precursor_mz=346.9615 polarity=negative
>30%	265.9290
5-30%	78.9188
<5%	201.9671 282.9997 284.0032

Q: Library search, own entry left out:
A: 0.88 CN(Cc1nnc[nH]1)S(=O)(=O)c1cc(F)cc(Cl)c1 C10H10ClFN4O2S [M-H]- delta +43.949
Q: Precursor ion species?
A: [M-H]-
Q: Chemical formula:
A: C10H10BrFN4O2S
Q: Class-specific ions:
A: 78.9188 = bromide
Q: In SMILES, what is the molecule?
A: CN(Cc1nnc[nH]1)S(=O)(=O)c1cc(F)ccc1Br
Q: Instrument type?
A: Bruker timsTOF Pro 2
Q: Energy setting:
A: 20 eV
Q: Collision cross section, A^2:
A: 222.9
